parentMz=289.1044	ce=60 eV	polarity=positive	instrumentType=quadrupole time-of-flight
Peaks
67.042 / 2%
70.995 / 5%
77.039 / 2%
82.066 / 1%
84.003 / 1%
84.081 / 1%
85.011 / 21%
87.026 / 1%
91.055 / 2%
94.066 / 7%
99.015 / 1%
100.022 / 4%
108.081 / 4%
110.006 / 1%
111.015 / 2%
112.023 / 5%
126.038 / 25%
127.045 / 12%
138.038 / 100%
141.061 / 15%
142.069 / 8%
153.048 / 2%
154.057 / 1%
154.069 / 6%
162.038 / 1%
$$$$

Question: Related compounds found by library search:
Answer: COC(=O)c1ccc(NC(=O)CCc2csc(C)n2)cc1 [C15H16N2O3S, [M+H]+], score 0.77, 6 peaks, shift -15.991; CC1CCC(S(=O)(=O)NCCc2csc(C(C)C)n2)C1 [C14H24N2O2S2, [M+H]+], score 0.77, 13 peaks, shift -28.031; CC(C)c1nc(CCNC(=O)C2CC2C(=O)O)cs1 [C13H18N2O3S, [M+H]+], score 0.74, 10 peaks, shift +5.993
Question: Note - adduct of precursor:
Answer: [M+H]+
Question: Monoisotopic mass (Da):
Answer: 288.0966
Question: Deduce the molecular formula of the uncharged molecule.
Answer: C12H20N2O2S2
Question: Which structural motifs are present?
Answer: sulfonamide; thiazole
Question: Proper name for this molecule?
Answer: 1-methyl-N-{2-[2-(propan-2-yl)-1,3-thiazol-4-yl]ethyl}cyclopropane-1-sulfonamide
Question: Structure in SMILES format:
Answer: CC(C)c1nc(CCNS(=O)(=O)C2(C)CC2)cs1
